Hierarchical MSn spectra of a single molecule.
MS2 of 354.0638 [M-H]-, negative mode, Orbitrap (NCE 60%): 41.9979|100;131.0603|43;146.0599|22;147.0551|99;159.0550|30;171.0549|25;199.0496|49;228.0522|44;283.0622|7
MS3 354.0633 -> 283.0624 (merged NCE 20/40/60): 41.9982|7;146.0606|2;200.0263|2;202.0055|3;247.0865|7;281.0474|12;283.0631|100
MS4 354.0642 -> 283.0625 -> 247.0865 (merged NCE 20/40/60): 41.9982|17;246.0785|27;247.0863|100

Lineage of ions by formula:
C18H13ClN3O3- -(C2HNO2)-> C16H12ClN2O- -(ClH)-> C16H11N2O-
{"formula": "C18H14ClN3O3", "smiles": "Cc1cc(C)c2c3c(oc2n1)C(=O)N(c1cccc(Cl)c1)CC(=O)N3", "name": "4-(3-chlorophenyl)-8,10-dimethyl-3,4-dihydro-1H-pyrido[3',2':4,5]furo[3,2-e][1,4]diazepine-2,5-dione"}
